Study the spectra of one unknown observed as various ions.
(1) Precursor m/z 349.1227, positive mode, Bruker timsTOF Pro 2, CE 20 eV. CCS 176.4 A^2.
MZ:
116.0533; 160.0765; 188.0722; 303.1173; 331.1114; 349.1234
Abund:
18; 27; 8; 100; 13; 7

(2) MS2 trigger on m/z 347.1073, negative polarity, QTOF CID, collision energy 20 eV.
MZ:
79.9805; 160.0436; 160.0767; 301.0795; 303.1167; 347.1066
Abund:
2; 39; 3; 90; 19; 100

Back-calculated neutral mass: 348.1154 from 349.1227 as [M+H]+; 348.1146 from 347.1073 as [M-H]-.
Molecular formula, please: C17H20N2O4S. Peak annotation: from the [M+H]+ precursor, 331.1114 C17H19N2O3S+, 303.1173 C16H19N2O2S+, 188.0722 C11H10NO2+, 160.0765 C10H10NO+, 116.0533 C5H10NS+. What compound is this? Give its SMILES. CN1C(=O)CC(C(=O)NC2(C(=O)O)CCSCC2)c2ccccc21.
